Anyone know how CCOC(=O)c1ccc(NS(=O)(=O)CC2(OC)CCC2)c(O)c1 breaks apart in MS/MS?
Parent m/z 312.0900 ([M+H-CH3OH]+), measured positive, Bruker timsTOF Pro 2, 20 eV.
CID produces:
# large, above 30% of base peak
176.1076 220.0975 284.0592 312.0907
# medium, 5-30%
181.0727 202.0863 219.0899 248.1288
